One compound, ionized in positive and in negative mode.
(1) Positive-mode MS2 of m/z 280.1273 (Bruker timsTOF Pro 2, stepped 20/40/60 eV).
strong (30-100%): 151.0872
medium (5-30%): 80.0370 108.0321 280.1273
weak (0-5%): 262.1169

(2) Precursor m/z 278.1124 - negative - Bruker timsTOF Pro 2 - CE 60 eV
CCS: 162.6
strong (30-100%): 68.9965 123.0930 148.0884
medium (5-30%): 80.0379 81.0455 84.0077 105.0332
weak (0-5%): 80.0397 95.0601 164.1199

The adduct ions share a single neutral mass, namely 279.1200 from 280.1273 as [M+H]+; 279.1197 from 278.1124 as [M-H]-.
1. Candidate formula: C11H16F3N3O2
2. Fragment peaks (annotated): from the [M-H]- precursor, 148.0884 C8H10N3-; 123.0930 C7H11N2-; 81.0455 C4H5N2-; 80.0379 C4H4N2-; 68.9965 CF3-
3. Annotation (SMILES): CC(C)Cc1cc(C(=O)NCC(O)C(F)(F)F)[nH]n1
